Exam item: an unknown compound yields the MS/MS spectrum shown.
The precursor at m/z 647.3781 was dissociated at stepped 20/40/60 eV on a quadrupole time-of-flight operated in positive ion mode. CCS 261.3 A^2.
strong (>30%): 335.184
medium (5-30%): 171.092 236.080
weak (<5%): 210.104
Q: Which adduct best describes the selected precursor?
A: [2M+Na]+
Q: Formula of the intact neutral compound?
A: C18H24N4O
Q: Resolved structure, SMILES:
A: Cn1ccnc1C(NC(=O)NC1CCCCC1)c1ccccc1
